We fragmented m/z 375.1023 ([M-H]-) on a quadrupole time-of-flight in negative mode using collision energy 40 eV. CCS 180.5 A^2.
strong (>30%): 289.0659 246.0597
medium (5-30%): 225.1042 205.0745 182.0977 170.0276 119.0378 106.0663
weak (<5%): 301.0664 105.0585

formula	C18H20N2O5S
smiles	c1ccc(C(=O)NCC(C)C(=O)O)cc1S(=O)(=O)Nc1cccc(C)c1
